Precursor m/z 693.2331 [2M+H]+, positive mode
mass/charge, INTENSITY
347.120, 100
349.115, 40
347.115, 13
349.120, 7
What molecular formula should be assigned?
C15H23ClN2O3S
How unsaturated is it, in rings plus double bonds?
5
Instrument:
Bruker timsTOF Pro 2
CE:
20 eV
